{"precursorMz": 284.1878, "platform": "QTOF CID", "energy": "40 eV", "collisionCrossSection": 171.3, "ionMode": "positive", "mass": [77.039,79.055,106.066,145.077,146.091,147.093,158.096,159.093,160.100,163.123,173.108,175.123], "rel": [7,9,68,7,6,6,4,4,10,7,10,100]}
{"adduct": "[M+H]+", "formula": "C16H21N5", "groups": "pyridine; pyrrolidine; pyrimidine", "smiles": "Cc1ccnc(NCc2ccc(C)nc2N2CCCC2)n1", "name": "4-methyl-N-{[6-methyl-2-(pyrrolidin-1-yl)pyridin-3-yl]methyl}pyrimidin-2-amine"}
